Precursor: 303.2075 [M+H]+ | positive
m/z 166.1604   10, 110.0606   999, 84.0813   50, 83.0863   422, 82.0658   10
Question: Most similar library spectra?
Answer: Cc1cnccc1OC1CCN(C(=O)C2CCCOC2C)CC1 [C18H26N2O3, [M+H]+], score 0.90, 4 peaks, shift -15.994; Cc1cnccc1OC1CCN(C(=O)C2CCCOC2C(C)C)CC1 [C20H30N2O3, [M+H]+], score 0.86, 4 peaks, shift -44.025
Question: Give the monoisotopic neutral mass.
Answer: 302.1994
Question: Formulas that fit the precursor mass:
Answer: C15H27FN2O3 (-1.1 ppm), C18H26N2O2 (+2.6 ppm), C8H24F2N8O2 (+4.0 ppm), C13H27ClN6 (+5.5 ppm), C13H26F4N2O (+6.9 ppm); 11 CHNOPSFCl formulas within 10 ppm
Question: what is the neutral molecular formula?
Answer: C18H26N2O2
Question: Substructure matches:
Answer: amide, pyridine, piperidine
Question: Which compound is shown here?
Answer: 2-cyclopropyl-2-methyl-1-{4-[(3-methylpyridin-4-yl)oxy]piperidin-1-yl}propan-1-one
Question: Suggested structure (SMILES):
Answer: Cc1cnccc1OC1CCN(C(=O)C(C)(C)C2CC2)CC1
Question: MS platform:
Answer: Bruker timsTOF Pro 2
Question: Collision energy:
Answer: 40 eV
Question: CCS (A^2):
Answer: 182.5
